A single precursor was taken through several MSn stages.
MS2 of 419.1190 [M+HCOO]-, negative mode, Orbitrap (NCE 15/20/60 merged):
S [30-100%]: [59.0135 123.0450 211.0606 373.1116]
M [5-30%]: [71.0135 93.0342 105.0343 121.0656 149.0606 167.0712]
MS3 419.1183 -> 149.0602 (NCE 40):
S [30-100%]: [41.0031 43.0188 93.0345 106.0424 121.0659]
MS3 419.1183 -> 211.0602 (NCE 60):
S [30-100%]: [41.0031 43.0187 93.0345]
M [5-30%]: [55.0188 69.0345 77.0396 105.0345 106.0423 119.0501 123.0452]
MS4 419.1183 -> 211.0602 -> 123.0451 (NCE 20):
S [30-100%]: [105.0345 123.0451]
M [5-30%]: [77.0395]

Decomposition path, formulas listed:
C17H23O12- -(C8H14O10)-> C9H9O2-
C17H23O12- -(C7H12O7)-> C10H11O5- -(C3H4O3)-> C7H7O2-
- Suggest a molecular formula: C16H22O10
- Anyone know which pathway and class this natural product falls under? Terpenoids; Monoterpenoids; Iridoids monoterpenoids
- Common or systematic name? Geniposidic acid
- Report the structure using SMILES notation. O=C(O)C1=COC(OC2OC(CO)C(O)C(O)C2O)C2C(CO)=CCC12
